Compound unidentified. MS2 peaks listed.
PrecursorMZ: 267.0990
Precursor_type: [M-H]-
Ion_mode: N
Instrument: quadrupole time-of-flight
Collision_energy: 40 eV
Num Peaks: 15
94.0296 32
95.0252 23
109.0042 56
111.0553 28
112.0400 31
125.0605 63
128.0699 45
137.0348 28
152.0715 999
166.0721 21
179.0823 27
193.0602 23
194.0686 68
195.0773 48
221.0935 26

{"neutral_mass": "268.1059", "precursor_ion": "C12H15N2O5-", "fragments": "195.0773 C9H11N2O3-; 194.0686 C9H10N2O3-; 152.0715 C8H10NO2-; 109.0042 C4HN2O2-; 94.0296 C5H4NO-", "formula": "C12H16N2O5", "rdbe": "6", "groups": "carboxylic acid, amide", "smiles": "CC(NC(=O)c1coc(C2CCOCC2)n1)C(=O)O"}
